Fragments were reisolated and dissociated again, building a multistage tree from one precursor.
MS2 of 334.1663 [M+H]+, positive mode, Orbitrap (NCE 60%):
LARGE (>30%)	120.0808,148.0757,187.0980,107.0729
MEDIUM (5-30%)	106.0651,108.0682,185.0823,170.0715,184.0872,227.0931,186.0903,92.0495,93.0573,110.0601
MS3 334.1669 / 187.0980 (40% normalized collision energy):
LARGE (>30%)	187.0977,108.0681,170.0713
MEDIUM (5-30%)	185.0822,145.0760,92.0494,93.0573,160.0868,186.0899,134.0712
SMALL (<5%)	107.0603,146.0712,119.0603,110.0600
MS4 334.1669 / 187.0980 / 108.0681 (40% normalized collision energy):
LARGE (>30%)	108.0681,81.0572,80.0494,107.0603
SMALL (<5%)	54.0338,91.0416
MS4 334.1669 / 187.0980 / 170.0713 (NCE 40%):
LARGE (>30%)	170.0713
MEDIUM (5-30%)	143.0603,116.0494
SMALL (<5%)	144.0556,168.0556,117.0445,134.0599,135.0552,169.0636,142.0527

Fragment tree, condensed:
C19H20N5O+, minus C9H9NO gives C10H11N4+, minus C4H3N2 gives C6H8N2+
C19H20N5O+, minus C9H9NO gives C10H11N4+, minus H3N gives C10H8N3+
formula	C19H19N5O
smiles	Cc1cncc(CCC(=O)Nc2ccc(Nc3ncccn3)cc2)c1
